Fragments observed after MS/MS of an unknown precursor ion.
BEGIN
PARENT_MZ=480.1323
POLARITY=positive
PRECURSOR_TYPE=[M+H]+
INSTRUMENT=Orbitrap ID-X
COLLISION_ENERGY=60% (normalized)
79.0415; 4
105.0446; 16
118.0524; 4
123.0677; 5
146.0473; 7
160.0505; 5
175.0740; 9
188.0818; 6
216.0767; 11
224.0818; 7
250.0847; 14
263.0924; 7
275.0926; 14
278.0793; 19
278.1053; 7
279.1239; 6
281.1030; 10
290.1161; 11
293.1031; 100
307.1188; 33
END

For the [M+H]+ case the neutral comes to 480.1323 - 1.0073 = 479.1250 Da.
177 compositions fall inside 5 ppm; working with C23H21N5O5S (-2.7 ppm; RDBE 16).
Here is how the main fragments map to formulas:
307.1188 C17H15N4O2+, loss of C6H7NO3S
293.1031 C16H13N4O2+, loss of C7H9NO3S
281.1030 C15H13N4O2+, loss of C8H9NO3S
275.0926 C16H11N4O+, loss of C7H11NO4S
263.0924 C15H11N4O+, loss of C8H11NO4S
216.0767 C11H10N3O2+, loss of C12H12N2O3S
175.0740 C9H9N3O+, loss of C14H13N2O4S
Everything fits Avosentan, C23H21N5O5S, SMILES c1cnccc1-c1nc(NS(=O)(=O)c2ccc(C)cn2)c(Oc2ccccc2OC)c(OC)n1.
What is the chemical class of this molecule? Organoheterocyclic compounds > Diazines > Pyrimidines and pyrimidine derivatives
